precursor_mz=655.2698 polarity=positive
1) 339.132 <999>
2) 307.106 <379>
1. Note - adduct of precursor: [2M+Na]+
2. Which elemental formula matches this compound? C17H20N2O4
3. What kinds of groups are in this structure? amide; methoxy; benzene ring; pyridine
4. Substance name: N-(2,2-dimethoxyethyl)-5-(3-methylphenoxy)pyridine-2-carboxamide
5. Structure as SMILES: COC(CNC(=O)c1ccc(Oc2cccc(C)c2)cn1)OC
6. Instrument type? Bruker timsTOF Pro 2
7. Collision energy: 60 eV
8. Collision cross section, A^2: 269.6
